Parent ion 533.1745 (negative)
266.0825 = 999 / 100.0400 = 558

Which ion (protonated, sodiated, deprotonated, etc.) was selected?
[2M-H]-
Deduce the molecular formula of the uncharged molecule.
C13H14FNO4
Substructures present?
carboxylic acid, amide, methoxy, benzene ring, aryl fluoride
SMILES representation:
COc1ccc(CC(=O)NC2(C(=O)O)CC2)cc1F
Title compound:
1-[2-(3-fluoro-4-methoxyphenyl)acetamido]cyclopropane-1-carboxylic acid
Instrument:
Bruker timsTOF Pro 2
Which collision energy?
stepped 20/40/60 eV
Collision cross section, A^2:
218.3
